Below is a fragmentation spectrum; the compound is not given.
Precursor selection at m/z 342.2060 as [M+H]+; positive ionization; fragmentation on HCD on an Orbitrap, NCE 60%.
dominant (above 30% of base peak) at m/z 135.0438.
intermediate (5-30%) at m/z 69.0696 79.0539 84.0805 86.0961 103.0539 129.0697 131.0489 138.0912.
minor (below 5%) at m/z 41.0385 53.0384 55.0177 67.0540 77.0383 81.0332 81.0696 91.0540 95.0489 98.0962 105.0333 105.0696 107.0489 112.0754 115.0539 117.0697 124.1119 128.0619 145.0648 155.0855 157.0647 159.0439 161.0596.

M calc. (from [M+H]+): 342.2060 - 1.0073 = 341.1987 Da
With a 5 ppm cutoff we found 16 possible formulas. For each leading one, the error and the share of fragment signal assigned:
C21H27NO3 -1.1 ppm, 100%
C15H28N5O2P +1.9 ppm, 97%
C14H24FN7O2 +3.4 ppm, 97%
Formula C21H27NO3 matches the most product ion signal (-1.1 ppm, 9 rings plus double bonds).
Explaining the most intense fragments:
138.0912 C8H12NO+, loss of C13H16O2
135.0438 C8H7O2+, loss of C13H21NO
131.0489 C9H7O+, loss of C12H21NO2
103.0539 C8H7+, loss of C13H21NO3
86.0961 C5H12N+, loss of C16H16O3
79.0539 C6H7+, loss of C15H21NO3
69.0696 C5H9+, loss of C16H19NO3
npclassifier: Alkaloids > Lysine alkaloids
We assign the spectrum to Pipernonaline, formula C21H27NO3, SMILES O=C(C=CCCCCC=Cc1ccc2c(c1)OCO2)N1CCCCC1.
